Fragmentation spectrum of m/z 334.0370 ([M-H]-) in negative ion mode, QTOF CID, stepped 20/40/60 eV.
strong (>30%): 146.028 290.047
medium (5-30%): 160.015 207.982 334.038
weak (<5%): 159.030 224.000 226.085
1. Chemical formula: C13H12F3NO4S
2. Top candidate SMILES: O=C(O)c1cc(C(F)(F)F)cc(S(=O)(=O)NC2C=CCC2)c1
